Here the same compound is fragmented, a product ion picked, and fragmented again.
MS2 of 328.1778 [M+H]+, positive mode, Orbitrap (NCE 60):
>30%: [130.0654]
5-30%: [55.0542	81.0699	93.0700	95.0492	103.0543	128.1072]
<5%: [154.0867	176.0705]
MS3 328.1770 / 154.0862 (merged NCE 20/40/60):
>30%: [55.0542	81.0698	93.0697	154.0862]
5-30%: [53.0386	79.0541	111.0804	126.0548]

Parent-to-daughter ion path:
C17H22N5O2+, minus C9H10N4 gives C8H12NO2+
Predicted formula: C17H21N5O2. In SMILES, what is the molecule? O1CCC2(CCN(C(=O)NCc3cn(-c4ccccc4)nn3)C2)C1.
